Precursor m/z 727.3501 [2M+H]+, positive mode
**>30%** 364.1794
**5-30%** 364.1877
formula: C17H25N5O2S
precursor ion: C34H51N10O4S2+
instrument: Bruker timsTOF Pro 2
collision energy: 20 eV
ccs: 267.1
